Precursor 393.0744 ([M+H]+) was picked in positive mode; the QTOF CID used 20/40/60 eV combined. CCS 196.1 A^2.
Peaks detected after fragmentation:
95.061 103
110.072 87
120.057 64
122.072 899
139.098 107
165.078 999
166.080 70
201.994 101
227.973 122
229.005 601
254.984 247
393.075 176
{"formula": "C15H14Cl2N8O", "smiles": "O=C(Nc1cnn(-c2ncc(Cl)cc2Cl)c1)N1CCC(c2nnc[nH]2)C1"}
